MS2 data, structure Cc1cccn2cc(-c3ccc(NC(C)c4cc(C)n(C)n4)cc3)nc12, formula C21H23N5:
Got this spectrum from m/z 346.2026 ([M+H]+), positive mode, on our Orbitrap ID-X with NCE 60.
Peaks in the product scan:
big peaks, 30-100%: [123.0914 [C7H11N2+]	196.0991 [C13H12N2+]	223.1102 [C14H13N3+]]
mid-size peaks, 5-30%: [98.0962	106.0648 [C7H8N+]	126.0911	222.1024 [C14H12N3+]	224.1180 [C14H14N3+]]
